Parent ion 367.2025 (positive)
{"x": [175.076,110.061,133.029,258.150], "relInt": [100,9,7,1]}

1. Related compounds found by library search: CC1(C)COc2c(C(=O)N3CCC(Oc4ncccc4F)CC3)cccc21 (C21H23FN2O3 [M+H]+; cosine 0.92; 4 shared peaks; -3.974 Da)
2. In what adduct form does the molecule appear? [M+H]+
3. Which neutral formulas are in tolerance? C22H26N2O3 (+2.4 ppm), C12H24F6N6 (-3.9 ppm), C15H31FN4OS2 (+7.9 ppm); 50 CHNOPSFCl formulas within 10 ppm
4. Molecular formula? C22H26N2O3
5. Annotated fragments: 175.076 C11H11O2+; 133.029 C8H5O2+; 110.061 C6H8NO+
6. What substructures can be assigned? amide; benzene ring; pyridine; piperidine
7. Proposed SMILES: C1(Oc2ccncc2C)CCN(C(=O)c2cccc3c2OCC3(C)C)CC1
8. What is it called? 4-{[1-(3,3-dimethyl-2,3-dihydro-1-benzofuran-7-carbonyl)piperidin-4-yl]oxy}-3-methylpyridine
9. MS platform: Bruker timsTOF Pro 2
10. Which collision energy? 40 eV
11. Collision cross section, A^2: 200.2
